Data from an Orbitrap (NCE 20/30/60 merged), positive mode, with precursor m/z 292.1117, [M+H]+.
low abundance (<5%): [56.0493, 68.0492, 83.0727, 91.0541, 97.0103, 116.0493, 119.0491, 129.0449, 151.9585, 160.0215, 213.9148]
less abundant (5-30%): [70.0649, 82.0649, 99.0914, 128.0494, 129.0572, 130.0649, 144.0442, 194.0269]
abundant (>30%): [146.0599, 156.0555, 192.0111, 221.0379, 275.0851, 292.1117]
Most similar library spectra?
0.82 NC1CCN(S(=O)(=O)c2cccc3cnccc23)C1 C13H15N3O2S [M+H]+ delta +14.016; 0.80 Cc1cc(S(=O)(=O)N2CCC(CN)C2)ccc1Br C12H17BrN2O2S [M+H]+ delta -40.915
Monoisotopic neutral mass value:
291.1041
Formulas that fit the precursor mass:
C12H11F2N7 (+0.1 ppm), C8H16F3N3O5 (+0.7 ppm), C14H17N3O2S (+0.9 ppm), C22H13N (-1.3 ppm), C10H20ClF2NO4 (-1.6 ppm); 18 CHNOPSFCl formulas within 5 ppm
MolecularFormula:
C14H17N3O2S
Fragment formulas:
275.0851 C14H15N2O2S+, 221.0379 C10H9N2O2S+, 192.0111 C9H6NO2S+
What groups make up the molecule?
primary amine; sulfonamide; benzene ring; pyridine; piperidine
Proposed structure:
NC1CCN(S(=O)(=O)c2cccc3cnccc23)CC1
